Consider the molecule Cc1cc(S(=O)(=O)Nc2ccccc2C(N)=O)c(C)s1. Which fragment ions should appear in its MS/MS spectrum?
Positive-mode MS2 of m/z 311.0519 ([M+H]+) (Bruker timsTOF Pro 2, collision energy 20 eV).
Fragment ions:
{"mz": [294.0271,232.0589,230.0635,174.9902,120.0447],
 "intensity": [3,5,100,5,5]}
